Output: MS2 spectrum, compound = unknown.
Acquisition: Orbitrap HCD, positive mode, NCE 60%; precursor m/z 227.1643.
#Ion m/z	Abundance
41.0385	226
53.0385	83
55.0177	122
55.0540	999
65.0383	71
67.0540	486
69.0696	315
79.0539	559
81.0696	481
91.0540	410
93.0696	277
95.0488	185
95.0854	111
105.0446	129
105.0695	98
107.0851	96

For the [M+H]+ case the neutral comes to 227.1643 - 1.0073 = 226.1570 Da.
Within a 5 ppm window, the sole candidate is C13H22O3 (error +0.6 ppm, RDBE 3).
Key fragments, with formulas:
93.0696 C7H9+, loss of C6H14O3
91.0540 C7H7+, loss of C6H16O3
81.0696 C6H9+, loss of C7H14O3
79.0539 C6H7+, loss of C7H16O3
69.0696 C5H9+, loss of C8H14O3
67.0540 C5H7+, loss of C8H16O3
55.0540 C4H7+, loss of C9H16O3
What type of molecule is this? Fatty alcohols
Taxa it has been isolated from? Streptomyces albidoflavus, Streptomyces koyangensis and others
On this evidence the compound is (2S)-2-[(6S)-7-hydroxy-6-methyloctyl]-2H-furan-5-one (C13H22O3), SMILES CC(O)C(C)CCCCCC1C=CC(=O)O1.
